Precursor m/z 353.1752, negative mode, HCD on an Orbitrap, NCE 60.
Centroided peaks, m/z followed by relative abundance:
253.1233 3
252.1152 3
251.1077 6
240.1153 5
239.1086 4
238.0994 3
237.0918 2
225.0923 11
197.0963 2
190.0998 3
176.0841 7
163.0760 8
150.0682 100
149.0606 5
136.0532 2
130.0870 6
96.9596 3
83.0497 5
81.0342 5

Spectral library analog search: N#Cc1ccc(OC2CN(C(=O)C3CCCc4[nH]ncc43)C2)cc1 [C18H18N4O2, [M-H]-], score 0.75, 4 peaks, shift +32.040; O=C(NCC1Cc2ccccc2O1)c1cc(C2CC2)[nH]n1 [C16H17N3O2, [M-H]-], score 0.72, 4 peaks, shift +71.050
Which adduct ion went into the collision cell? [M-H]-
Formula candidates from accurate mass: C16H27N4O3P (+1.1 ppm), C22H26O4 (-1.8 ppm), C13H28FN4O4P (-2.1 ppm), C17H29F3O2S (-4.4 ppm), C16H32Cl2N2O2 (-4.5 ppm); 25 CHNOPSFCl formulas within 5 ppm
Elemental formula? C22H26O4
Precursor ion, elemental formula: C22H25O4-
